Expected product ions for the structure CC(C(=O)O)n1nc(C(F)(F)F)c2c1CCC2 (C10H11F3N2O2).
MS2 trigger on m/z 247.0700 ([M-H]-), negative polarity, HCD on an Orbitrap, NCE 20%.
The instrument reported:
#mass/charge | rel. int. | label
68.9952 | 37 | CF3-
133.0765 | 23 | C8H9N2-
143.0608 | 7 | C9H7N2-
163.0670 | 32 | C9H8FN2-
175.0481 | 7 | C7H6F3N2-
183.0731 | 100 | C9H9F2N2-
203.0793 | 4 | C9H10F3N2-
247.0691 | 46 | C10H10F3N2O2-
